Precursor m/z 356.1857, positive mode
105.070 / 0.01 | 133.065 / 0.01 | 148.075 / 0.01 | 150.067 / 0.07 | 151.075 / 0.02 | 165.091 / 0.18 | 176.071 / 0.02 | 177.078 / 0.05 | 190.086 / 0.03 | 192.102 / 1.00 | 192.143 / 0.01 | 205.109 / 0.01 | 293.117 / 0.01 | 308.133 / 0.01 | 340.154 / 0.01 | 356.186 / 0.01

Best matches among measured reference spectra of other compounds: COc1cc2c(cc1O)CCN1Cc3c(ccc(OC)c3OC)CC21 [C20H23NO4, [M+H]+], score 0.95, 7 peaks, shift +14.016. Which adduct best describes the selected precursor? [M+H]+. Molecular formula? C21H25NO4. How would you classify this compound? Alkaloids and derivatives / Protoberberine alkaloids and derivatives. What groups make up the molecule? methoxy; tertiary amine; benzene ring. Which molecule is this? Rotundine. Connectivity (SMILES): C1c2c(ccc(OC)c2OC)CC2c3cc(OC)c(OC)cc3CCN12. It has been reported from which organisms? Corydalis cava, Stephania venosa, Corydalis yanhusuo, Corydalis pallida and others. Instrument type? Orbitrap ID-X. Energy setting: 45% (normalized).
